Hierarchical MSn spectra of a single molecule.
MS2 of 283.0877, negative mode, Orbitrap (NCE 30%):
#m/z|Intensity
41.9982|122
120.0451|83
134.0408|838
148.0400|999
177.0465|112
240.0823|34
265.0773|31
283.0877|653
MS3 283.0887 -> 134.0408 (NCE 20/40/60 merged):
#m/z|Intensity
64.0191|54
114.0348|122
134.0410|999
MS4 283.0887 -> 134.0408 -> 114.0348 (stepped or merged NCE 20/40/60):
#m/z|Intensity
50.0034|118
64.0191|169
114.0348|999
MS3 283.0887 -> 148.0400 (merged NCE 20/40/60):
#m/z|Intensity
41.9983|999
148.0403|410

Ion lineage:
C16H12FN2O2- -(C8H7NO2)-> C8H5FN- -(FH)-> C8H4N-
C16H12FN2O2- -(C8H6FN)-> C8H6NO2-
1. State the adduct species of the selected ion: [M-H]-
2. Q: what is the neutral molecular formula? C16H13FN2O2
3. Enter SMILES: c12ccc(F)cc1cc(C(=O)NCc1cccc(O)c1)[nH]2
